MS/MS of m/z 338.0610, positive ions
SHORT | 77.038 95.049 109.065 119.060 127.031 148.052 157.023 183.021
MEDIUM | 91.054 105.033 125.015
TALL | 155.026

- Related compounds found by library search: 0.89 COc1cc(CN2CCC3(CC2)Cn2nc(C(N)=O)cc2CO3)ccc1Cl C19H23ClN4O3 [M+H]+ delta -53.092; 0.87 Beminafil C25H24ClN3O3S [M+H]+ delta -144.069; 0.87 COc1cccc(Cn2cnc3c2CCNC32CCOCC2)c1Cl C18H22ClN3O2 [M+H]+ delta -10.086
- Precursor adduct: [M+H]+
- What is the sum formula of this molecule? C16H16ClNO3S
- The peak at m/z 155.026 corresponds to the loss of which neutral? C8H9NO2S
- What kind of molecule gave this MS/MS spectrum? Organic acids and derivatives > Carboxylic acids and derivatives > Amino acids, peptides, and analogues
- Does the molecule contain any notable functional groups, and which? ester; methoxy; tertiary amine; thioether; benzene ring; aryl chloride
- What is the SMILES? COC(=O)C(c1ccccc1Cl)N1CCC2SC(=O)C=C2C1
- Best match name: clopidogrel thiolactone
- Which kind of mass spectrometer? Orbitrap ID-X
- CE: NCE 60%
